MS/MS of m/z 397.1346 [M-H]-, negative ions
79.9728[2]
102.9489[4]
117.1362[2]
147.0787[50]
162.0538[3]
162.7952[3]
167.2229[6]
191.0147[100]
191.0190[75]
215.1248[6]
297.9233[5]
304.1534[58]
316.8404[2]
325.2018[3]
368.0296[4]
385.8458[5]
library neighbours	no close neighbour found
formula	C20H22N4O3S
fragments	191.0190 C10H7O2S-
smiles	COC1CC(c2nc(C3CC3)n[nH]2)N(S(=O)(=O)c2cccc3ccccc23)C1
instrument	Bruker timsTOF Pro 2
collision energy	40 eV
ccs	195.5
